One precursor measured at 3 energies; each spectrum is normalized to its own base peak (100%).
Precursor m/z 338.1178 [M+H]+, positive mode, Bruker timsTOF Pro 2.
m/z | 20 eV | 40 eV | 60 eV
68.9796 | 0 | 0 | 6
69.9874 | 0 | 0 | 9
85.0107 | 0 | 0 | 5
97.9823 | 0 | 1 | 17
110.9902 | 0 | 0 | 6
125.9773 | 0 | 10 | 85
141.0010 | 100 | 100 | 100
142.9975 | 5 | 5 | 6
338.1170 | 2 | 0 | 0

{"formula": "C15H19N3O4S", "smiles": "COc1ccsc1C(=O)N1CCOCC1c1nnc(C(C)C)o1", "name": "4-(3-methoxythiophene-2-carbonyl)-3-[5-(propan-2-yl)-1,3,4-oxadiazol-2-yl]morpholine"}
